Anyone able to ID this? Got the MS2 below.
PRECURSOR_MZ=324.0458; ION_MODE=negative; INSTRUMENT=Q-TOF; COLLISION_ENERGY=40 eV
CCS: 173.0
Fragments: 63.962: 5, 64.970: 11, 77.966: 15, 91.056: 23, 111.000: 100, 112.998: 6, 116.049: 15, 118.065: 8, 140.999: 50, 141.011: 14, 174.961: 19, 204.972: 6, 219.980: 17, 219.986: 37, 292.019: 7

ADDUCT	[M-H]-
NEUTRAL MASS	325.0539
PRECURSOR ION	C15H15ClNO3S-
FRAGMENTS	174.961 C6H4ClO2S-; 111.000 C6H4Cl-; 91.056 C7H7-
FORMULA	C15H16ClNO3S
SMILES	COc1ccc(Cl)cc1S(=O)(=O)NCCc1ccccc1
